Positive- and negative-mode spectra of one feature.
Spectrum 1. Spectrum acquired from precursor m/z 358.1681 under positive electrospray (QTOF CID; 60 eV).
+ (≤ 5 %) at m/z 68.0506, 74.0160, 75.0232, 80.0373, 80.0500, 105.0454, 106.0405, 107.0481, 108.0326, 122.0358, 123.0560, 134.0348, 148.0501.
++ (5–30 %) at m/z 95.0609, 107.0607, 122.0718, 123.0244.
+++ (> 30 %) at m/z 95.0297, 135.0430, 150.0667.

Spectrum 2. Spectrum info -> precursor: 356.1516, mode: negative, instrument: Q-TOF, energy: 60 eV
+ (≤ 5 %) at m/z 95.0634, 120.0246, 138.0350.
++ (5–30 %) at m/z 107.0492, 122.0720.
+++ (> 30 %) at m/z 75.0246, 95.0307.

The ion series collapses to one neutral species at 357.1608 from 358.1681 as [M+H]+, 357.1589 from 356.1516 as [M-H]-.
Formula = C18H20FN5O2
Fragments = from the [M+H]+ precursor, 150.0667 C7H8N3O+; 123.0244 C7H4FO+; 122.0718 C6H8N3+; 95.0609 C5H7N2+; 95.0297 C6H4F+
Smiles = CCc1ncc(NC(=O)N2CCN(C(=O)c3cccc(F)c3)CC2)cn1
